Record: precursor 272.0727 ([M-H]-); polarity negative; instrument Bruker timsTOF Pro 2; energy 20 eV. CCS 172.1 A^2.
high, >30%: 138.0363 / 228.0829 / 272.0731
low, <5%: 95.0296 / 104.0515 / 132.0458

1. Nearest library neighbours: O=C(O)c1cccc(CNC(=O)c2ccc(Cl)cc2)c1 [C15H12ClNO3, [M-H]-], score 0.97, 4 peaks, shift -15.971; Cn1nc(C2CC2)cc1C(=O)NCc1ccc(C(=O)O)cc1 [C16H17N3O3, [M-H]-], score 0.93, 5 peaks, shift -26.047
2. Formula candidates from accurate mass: C15H12FNO3 (-0.5 ppm), C10H13ClFN5O (+2.6 ppm), C10H12F5NO2 (+4.2 ppm); 34 CHNOPSFCl formulas within 10 ppm
3. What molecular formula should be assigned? C15H12FNO3
4. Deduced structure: O=C(O)c1cccc(CNC(=O)c2cccc(F)c2)c1
